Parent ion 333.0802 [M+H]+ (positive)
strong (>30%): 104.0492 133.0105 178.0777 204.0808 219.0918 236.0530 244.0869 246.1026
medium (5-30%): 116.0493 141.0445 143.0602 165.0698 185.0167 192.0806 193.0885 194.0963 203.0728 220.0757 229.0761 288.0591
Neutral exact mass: 332.0732. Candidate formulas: C10H8N10O4 (-0.2 ppm), C18H12N4OS (-0.8 ppm), C19H18Cl2O (-1.6 ppm), C14H18Cl2F4 (+2.3 ppm), C8H18FN4O5PS (+2.9 ppm); 42 CHNOPSFCl formulas within 5 ppm. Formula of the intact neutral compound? C18H12N4OS. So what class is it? Organoheterocyclic compounds > Pteridines and derivatives. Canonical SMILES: O=c1[nH]c(=S)[nH]c2nc(-c3ccccc3)c(-c3ccccc3)nc12. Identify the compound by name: SCR7 pyrazine. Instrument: Orbitrap ID-X. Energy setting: NCE 60%.
